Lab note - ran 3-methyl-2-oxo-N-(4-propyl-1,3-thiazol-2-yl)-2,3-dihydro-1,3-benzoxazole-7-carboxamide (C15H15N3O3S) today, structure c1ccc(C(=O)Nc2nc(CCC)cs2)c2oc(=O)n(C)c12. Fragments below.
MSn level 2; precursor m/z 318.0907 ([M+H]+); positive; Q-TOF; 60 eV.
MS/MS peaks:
120.045   100 (C7H6NO+), 176.035   26 (C9H6NO3+), 92.050   21 (C6H6N+), 148.040   14 (C8H6NO2+), 93.035   8, 161.012   4 (C8H3NO3+)
CCS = 174.4
